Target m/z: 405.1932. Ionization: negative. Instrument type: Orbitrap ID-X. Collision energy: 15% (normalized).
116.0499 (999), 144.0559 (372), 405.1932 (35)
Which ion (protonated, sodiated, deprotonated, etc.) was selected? [M-H]-. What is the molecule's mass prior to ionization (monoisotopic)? 406.2005. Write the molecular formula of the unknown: C23H26N4O3. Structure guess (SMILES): CCOC(=O)C1=C(C)NC2=C(C(=O)CC(C)(C)C2)C1c1cn(-c2ccccc2)nn1.
